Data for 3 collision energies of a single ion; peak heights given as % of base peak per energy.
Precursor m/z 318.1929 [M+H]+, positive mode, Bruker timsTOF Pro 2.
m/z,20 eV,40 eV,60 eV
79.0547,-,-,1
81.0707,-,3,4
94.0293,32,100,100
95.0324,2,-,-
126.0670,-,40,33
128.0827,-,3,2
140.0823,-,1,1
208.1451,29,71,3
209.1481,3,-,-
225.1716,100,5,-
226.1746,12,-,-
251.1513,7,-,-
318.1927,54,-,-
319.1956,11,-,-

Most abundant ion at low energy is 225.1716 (C11H21N4O+); at high energy it is 94.0293 (C5H4NO+).
Formula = C16H23N5O2
Smiles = Cn1nc(CC2CCCCC2NC(=O)c2cc[nH]c2)n(C)c1=O
